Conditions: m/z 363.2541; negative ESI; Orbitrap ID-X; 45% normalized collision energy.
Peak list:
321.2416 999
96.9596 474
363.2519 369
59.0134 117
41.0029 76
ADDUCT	[M-H]-
FORMULA	C22H36O4
CLASS	Lipids and lipid-like molecules > Prenol lipids > Diterpenoids
SMILES	C=C1CCC2C(C)(COC(C)=O)CCCC2(C)C1CCC(C)CC(=O)O
REPORTED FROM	Pinus sylvestris, Grindelia glutinosa
